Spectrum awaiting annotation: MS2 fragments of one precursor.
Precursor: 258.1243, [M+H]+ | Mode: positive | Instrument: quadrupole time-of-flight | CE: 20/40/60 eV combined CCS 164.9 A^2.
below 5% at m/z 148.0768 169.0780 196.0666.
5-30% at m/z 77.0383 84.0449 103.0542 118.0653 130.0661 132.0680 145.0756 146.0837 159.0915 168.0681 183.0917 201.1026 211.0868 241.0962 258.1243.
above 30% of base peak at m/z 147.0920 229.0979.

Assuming [M+H]+, subtracting the adduct gives 258.1243 - 1.0073 = 257.1170 Da for the neutral.
Candidate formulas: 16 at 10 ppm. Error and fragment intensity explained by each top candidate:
C11H16FN3O3 -2.1 ppm, 90%
C14H15N3O2 +2.3 ppm, 99%
C7H12FN9O +8.3 ppm, 99%
Parsimony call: C14H15N3O2 (+2.3 ppm, RDBE 9) beats C7H12FN9O, which covers the fragments equally but needs more heteroatom kinds.
Consistent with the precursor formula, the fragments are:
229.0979 C13H13N2O2+, loss of CH3N
211.0868 C13H11N2O+, loss of CH5NO
147.0920 C9H11N2+, loss of C5H5NO2
146.0837 C9H10N2+, loss of C5H6NO2
145.0756 C9H9N2+, loss of C5H7NO2
132.0680 C8H8N2+, loss of C6H8NO2
130.0661 C9H8N+, loss of C5H8N2O2
Answer: C14H15N3O2, Cc1cc2cc(NC(=O)C3CNC(=O)C3)ccc2[nH]1
